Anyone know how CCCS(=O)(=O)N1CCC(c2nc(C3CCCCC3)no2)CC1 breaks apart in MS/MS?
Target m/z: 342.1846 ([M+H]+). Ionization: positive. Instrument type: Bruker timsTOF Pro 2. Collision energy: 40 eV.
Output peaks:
71.0613 = 4, 82.0659 = 5 (C5H8N+), 84.0817 = 28 (C5H10N+), 108.0813 = 5, 112.0222 = 4 (C5H6NS+), 112.0766 = 2, 125.1080 = 100 (C7H13N2+), 126.0920 = 3, 127.1242 = 2, 136.0435 = 20 (C4H10NO2S+), 148.0434 = 3 (C5H10NO2S+), 190.0902 = 5 (C8H16NO2S+)
CCS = 178.1
